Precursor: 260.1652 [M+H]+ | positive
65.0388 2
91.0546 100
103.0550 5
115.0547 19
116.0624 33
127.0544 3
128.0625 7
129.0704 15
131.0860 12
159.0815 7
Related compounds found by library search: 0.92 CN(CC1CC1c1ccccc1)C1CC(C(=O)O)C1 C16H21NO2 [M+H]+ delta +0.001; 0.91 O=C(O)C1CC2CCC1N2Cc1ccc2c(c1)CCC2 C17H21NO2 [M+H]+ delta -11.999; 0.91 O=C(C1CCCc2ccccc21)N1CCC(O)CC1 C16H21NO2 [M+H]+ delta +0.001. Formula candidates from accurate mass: C9H21N7S (0.0 ppm), C16H21NO2 (+2.7 ppm), C11H22ClN5 (+6.0 ppm), C11H21F4NO (+7.7 ppm), C9H18FN7O (+8.6 ppm); 7 CHNOPSFCl formulas within 10 ppm. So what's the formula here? C16H21NO2. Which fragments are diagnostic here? 91.0546 = benzyl/tropylium. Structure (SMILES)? O=C(c1ccc2c(c1)CCCC2)N1CCCC1CO. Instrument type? Bruker timsTOF Pro 2. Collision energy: 60 eV. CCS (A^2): 164.4.
